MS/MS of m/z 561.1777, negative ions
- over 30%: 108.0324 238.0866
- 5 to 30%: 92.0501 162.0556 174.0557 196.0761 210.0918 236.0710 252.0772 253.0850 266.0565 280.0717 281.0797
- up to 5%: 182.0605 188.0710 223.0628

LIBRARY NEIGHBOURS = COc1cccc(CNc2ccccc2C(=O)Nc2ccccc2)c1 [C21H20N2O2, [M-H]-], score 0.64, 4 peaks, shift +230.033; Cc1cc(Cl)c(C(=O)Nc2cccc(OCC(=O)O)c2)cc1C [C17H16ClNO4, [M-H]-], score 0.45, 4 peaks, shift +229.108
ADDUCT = [M-H]-
FORMULA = C32H26N4O6
PRECURSOR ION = C32H25N4O6-
SMILES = COc1cc2nccc(Oc3ccc(NC(=O)c4cc5c(n(-c6ccccc6)c4=O)CCCC5=O)nc3)c2cc1OC
INSTRUMENT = Orbitrap ID-X
COLLISION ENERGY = NCE 60%
